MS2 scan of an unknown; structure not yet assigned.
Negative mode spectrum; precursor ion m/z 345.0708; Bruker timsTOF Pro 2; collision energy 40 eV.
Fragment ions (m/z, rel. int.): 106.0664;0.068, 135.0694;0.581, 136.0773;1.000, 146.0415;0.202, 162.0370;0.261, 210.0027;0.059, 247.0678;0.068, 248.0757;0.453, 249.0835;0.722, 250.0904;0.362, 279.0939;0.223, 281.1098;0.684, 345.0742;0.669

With [M-H]- as the ion type, we get M = 345.0708 + 1.0073 = 346.0781.
Mass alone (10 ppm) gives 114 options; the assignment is C17H15FN2O3S, error -1.9 ppm, RDBE 11.
Main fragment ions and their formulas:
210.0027 C9H5FNO2S-, loss of C8H9NO
146.0415 C9H5FN-, loss of C8H9NO3S
136.0773 C8H10NO-, loss of C9H4FNO2S
135.0694 C8H9NO-, loss of C9H5FNO2S
106.0664 C7H8N-, loss of C10H6FNO3S
This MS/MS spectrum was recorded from COCc1cccc(NS(=O)(=O)c2ccc(F)c3ncccc23)c1, which has the formula C17H15FN2O3S.
